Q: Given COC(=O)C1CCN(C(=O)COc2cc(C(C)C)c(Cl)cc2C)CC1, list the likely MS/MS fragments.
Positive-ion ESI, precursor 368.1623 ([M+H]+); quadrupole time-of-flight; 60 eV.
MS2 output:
+++ (30-100%) | 82.0655
++ (5-30%) | 84.0811; 91.0550; 113.0607; 126.0923; 128.0718; 142.0870
+ (0-5%) | 80.0497; 112.0766; 116.0625; 117.0702; 131.0863; 139.0321; 155.0271; 169.0426
Ion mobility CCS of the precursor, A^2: 195.2
